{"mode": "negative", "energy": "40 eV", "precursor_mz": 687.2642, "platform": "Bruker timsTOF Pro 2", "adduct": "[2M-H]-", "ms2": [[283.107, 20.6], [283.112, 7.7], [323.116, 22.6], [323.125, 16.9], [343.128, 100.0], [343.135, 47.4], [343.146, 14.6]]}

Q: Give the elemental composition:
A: C16H19F3N2O3
Q: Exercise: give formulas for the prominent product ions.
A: 343.128 C16H18F3N2O3-
